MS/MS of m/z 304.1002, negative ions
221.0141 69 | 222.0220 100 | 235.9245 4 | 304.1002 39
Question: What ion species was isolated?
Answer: [M-H]-
Question: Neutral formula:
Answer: C16H19NO3S
Question: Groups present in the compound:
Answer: benzene ring; pyridine
Question: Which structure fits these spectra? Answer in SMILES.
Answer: Cn1c(=O)c([S+]([O-])C2CCCCC2)c(O)c2ccccc21
Question: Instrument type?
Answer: Orbitrap ID-X
Question: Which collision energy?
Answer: NCE 20
